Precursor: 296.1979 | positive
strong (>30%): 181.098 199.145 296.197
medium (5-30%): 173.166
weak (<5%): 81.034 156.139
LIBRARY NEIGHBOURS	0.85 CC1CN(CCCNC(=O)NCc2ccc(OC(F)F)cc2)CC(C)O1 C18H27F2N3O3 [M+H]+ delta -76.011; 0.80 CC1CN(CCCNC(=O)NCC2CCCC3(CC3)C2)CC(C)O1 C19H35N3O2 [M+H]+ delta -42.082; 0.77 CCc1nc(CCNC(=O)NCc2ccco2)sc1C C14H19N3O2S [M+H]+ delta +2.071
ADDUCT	[M+H]+
FORMULA	C15H25N3O3
FRAGMENTS	199.145 C10H19N2O2+, 181.098 C9H13N2O2+, 173.166 C9H21N2O+, 156.139 C9H18NO+, 81.034 C5H5O+
RDBE	5
SMILES	c1(CNC(=O)NCCCN2CC(C)OC(C)C2)ccco1
INSTRUMENT	Bruker timsTOF Pro 2
COLLISION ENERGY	20 eV
